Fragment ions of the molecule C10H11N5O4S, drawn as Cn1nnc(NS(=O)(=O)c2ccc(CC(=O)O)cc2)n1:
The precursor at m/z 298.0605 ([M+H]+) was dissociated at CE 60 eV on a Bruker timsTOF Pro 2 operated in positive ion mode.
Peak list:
77.039 : 100
89.039 : 70
91.055 : 52
90.046 : 39
79.055 : 37
141.001 : 33
138.014 : 24
122.019 : 17
CCS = 167.3
